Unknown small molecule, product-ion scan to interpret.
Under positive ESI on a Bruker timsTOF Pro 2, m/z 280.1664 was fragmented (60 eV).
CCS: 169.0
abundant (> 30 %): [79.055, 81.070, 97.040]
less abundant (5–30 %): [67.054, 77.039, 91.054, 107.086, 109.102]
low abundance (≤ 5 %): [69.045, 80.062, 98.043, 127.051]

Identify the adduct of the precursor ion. [M+H]+. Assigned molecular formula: C14H21N3O3. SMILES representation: Cc1noc(COCC(=O)NC2CC23CCCCC3)n1.
